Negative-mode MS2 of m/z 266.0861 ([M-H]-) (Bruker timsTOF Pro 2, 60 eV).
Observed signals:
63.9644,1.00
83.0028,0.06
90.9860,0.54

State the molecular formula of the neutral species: C13H17NO3S. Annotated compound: 1,1-dioxo-N-(2-phenylethyl)-1lambda6-thiolane-3-carboxamide. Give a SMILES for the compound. O=C(NCCc1ccccc1)C1CCS(=O)(=O)C1.
